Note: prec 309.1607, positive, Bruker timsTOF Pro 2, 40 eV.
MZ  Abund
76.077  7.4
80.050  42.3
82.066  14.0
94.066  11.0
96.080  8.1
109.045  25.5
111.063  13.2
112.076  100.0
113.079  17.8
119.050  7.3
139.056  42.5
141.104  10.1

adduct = [M+H]+
neutral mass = 308.1536
precursor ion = C16H22FN2O3+
fragments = 139.056 C8H8FO+; 112.076 C6H10NO+; 109.045 C7H6F+; 82.066 C5H8N+; 80.050 C5H6N+
diagnostic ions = 109.045 = fluorobenzyl
formula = C16H21FN2O3
rdbe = 7
groups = amide, tertiary amine, benzene ring, morpholine, pyrrolidine, aryl fluoride
name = 1-[(4aS,7aR)-4-methyl-octahydropyrrolo[3,4-b][1,4]oxazin-6-yl]-2-(2-fluoro-5-methylphenoxy)ethan-1-one
smiles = Cc1ccc(F)c(OCC(=O)N2CC3OCCN(C)C3C2)c1
